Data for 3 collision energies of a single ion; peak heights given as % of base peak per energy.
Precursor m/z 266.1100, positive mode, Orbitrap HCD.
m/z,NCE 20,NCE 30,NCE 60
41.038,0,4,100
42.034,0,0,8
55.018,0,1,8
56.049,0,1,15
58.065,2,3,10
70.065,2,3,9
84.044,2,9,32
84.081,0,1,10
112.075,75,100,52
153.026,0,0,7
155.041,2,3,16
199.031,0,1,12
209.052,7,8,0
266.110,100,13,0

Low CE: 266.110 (C13H14F2N3O+) most intense. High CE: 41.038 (C3H5+) most intense.
Precursor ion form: [M+H]+. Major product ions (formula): 155.041 C7H5F2N2+, 112.075 C6H10NO+, 84.081 C5H10N+, 84.044 C4H6NO+, 56.049 C3H6N+, 41.038 C3H5+. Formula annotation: C13H13F2N3O. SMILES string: O=C(CCn1cnc2cc(F)c(F)cc21)NC1CC1.
